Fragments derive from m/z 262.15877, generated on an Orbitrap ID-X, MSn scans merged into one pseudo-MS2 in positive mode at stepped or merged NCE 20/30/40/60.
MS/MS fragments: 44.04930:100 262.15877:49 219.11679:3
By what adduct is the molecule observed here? [M+H]+. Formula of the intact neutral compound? C19H19N. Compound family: Dibenzocycloheptenes. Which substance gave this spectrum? Setiptiline. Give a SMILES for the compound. CN1CCC2=C(C1)c1ccccc1Cc1ccccc12.
